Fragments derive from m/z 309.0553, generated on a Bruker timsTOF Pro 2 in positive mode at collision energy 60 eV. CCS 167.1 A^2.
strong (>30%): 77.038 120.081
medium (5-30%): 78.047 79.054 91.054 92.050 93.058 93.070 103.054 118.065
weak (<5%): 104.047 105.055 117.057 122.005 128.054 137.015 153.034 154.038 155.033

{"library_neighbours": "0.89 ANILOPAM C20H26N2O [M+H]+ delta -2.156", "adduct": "[M+H]+", "neutral_mass": "308.0483", "candidate_formulas": "C9H19F2O3PS2 (-0.3 ppm), C15H14Cl2N2O (-1.0 ppm), C14H13O6P (+9.9 ppm); 84 CHNOPSFCl formulas within 10 ppm", "formula": "C15H14Cl2N2O", "diagnostic_ions": "77.038 = phenyl", "smiles": "CC(Nc1ccccc1)C(=O)Nc1ccc(Cl)cc1Cl"}
